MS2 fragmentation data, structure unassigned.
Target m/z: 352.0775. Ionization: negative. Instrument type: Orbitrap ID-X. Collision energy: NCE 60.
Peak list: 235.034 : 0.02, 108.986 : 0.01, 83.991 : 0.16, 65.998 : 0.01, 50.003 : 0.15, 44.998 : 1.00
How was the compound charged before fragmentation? [M+HCOO]-. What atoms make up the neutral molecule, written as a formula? C14H14FN3O2S. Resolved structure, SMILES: c1(C(=O)NCc2ccccc2F)csc(C(=O)NCC)n1.
